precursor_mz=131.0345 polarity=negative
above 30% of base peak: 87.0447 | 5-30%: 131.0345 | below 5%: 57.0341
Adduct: [M-H]-
Formula: C5H8O4
Fragments: 87.0447 C4H7O2-
Neutral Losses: CO2 (carbon dioxide) to 87.0447
Class: Carboxylic acids and derivatives / Dicarboxylic acids and derivatives
Name: Dimethylmalonic acid
Smiles: CC(C)(C(=O)O)C(=O)O
Instrument: Orbitrap ID-X
Collision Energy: 15% (normalized)
